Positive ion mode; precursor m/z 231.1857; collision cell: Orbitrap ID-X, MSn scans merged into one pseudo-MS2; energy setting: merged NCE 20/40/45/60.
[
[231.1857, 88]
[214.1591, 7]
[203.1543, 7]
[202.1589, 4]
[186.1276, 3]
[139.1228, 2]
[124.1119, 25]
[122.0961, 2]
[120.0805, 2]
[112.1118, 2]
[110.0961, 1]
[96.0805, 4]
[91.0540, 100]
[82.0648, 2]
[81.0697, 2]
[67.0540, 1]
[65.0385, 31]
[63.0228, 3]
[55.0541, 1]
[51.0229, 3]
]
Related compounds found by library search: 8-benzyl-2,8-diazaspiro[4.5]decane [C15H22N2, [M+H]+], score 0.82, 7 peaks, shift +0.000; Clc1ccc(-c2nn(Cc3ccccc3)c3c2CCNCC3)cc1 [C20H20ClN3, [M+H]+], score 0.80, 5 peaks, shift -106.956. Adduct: [M+H]+. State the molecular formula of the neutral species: C15H22N2. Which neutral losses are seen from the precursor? H3N (ammonia) to 214.1591, C2H4 (ethylene) to 203.1543. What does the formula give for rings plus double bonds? 6. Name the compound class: Benzylpiperidines. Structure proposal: c1ccc(CN2CCCCC23CCNC3)cc1.
